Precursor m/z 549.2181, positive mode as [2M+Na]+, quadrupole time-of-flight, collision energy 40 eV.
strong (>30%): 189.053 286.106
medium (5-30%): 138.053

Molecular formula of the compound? C14H17NO4. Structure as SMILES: COc1ccccc1CC(=O)N(CC(=O)O)C1CC1.
